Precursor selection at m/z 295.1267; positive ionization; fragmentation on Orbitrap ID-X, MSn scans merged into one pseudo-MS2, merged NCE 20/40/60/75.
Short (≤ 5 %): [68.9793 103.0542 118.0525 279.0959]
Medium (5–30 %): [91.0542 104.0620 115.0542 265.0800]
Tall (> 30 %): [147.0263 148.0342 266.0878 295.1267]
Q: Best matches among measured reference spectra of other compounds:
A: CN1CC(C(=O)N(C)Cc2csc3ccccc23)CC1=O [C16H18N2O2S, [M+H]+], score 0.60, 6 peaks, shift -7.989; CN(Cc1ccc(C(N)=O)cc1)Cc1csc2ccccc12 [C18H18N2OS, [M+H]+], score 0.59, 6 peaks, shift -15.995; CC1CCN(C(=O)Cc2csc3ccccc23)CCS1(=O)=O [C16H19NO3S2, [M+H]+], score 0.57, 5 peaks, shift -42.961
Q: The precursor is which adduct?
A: [M+H]+
Q: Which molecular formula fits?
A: C18H18N2S
Q: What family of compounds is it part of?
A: Azoles / Thiazoles
Q: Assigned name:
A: Fatostatin
Q: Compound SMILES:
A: CCCc1cc(-c2nc(-c3ccc(C)cc3)cs2)ccn1
